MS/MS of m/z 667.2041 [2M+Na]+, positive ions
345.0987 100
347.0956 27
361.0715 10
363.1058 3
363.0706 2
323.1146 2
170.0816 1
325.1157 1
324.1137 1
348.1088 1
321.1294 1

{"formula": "C16H19ClN2O3", "smiles": "O=C1C(O)CCCCN1CC(=O)N1CCc2cc(Cl)ccc21", "name": "1-[2-(5-chloro-2,3-dihydro-1H-indol-1-yl)-2-oxoethyl]-3-hydroxyazepan-2-one", "instrument": "Bruker timsTOF Pro 2", "collision_energy": "20 eV", "ccs": "291.6"}
